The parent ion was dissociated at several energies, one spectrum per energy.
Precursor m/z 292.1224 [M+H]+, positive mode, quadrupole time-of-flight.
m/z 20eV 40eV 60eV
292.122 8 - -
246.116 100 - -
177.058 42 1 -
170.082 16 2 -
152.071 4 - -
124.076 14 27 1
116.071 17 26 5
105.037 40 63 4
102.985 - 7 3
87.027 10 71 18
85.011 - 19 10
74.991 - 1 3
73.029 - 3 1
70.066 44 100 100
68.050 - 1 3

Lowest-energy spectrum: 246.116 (C11H20NO3S+) on top. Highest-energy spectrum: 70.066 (C4H8N+) on top.
- Fragment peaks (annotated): 246.116 C11H20NO3S+; 177.058 C7H13O3S+; 170.082 C8H12NO3+; 124.076 C7H10NO+; 116.071 C5H10NO2+; 105.037 C4H9OS+; 87.027 C4H7S+; 85.011 C4H5S+
- Which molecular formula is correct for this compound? C12H21NO5S
- Structure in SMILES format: C1CCC(C(=O)O)N1C(=O)CCS(=O)(=O)CC(C)C
